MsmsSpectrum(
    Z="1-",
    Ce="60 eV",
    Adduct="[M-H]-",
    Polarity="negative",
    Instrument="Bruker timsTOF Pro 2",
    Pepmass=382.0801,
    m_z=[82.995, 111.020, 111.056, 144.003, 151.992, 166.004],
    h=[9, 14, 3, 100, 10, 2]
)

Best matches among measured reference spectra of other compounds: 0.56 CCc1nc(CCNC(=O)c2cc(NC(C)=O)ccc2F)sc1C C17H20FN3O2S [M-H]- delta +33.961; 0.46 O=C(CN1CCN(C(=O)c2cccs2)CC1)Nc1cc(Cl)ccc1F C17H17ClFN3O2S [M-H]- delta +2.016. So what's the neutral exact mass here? 383.0871. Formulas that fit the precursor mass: C17H19ClFN3O2S (+0.8 ppm), C20H12F3N3O2 (-2.0 ppm), C9H17F4N5O5S (-3.3 ppm), C14H18Cl2F3N5 (-4.6 ppm), C20H15F2N3OS (-7.9 ppm); 152 CHNOPSFCl formulas within 10 ppm. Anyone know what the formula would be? C17H19ClFN3O2S. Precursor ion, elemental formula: C17H18ClFN3O2S-. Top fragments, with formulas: 144.003 C6H4ClFN-; 82.995 C4H3S-. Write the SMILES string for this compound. C(NC(=O)CN(CC)CC(=O)Nc1cc(Cl)ccc1F)c1cccs1.
